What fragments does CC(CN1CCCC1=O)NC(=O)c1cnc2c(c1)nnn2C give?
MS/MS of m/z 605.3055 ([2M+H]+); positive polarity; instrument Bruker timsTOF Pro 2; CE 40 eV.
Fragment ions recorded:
Tall (over 30%): 125.107 [C7H13N2+], 303.158 [C14H19N6O2+] | Medium (5 to 30%): 126.092 [C7H12NO+], 218.106 | Short (up to 5%): 98.096 [C6H12N+], 133.040 [C7H5N2O+]
